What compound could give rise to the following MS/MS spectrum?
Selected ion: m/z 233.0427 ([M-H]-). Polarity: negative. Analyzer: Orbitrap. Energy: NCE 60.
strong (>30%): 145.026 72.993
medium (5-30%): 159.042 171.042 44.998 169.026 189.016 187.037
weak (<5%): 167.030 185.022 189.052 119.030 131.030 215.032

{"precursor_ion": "C10H8F3O3-", "formula": "C10H9F3O3", "rdbe": "5", "smiles": "O=C(O)C(O)Cc1cccc(C(F)(F)F)c1"}
